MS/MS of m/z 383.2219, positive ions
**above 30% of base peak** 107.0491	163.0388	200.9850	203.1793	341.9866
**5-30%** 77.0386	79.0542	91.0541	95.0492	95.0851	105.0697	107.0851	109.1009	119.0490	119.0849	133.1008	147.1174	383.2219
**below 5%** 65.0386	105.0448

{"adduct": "[M+H-H2O]+", "neutral_mass": "400.2250", "formula": "C24H32O5", "class": "Phenylpropanoids and polyketides / Coumarins and derivatives", "np_class": "Shikimates and Phenylpropanoids / Coumarins", "smiles": "CC1(O)CCC2C(C)(C)C(O)CCC2(C)C1COc1ccc2ccc(=O)oc2c1", "name": "7-[(2,6-dihydroxy-2,5,5,8a-tetramethyl-3,4,4a,6,7,8-hexahydro-1H-naphthalen-1-yl)methoxy]chromen-2-one", "main_family": "Apiaceae", "instrument": "Orbitrap ID-X, MSn scans merged into one pseudo-MS2", "collision_energy": "NCE 20/30/40/60 merged"}
